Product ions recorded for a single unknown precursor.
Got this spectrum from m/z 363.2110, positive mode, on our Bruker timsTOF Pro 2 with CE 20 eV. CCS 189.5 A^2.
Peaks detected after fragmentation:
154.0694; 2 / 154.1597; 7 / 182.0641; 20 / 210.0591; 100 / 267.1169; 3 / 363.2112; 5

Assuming [M+H]+, what neutral mass results? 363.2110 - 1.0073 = 362.2037 Da.
Elemental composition C20H30N2O2S (+2.6 ppm, RDBE 7), picked from 44 formulas within 10 ppm.
Subformula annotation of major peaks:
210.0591 C10H12NO2S+, loss of C10H19N
182.0641 C9H12NOS+, loss of C11H19NO
154.1597 C10H20N+, loss of C10H11NO2S
Taken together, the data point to CC1CCC(N(C(=O)Cn2c3c(sc2=O)CCCCC3)C2CC2)CC1 (C20H30N2O2S).
Without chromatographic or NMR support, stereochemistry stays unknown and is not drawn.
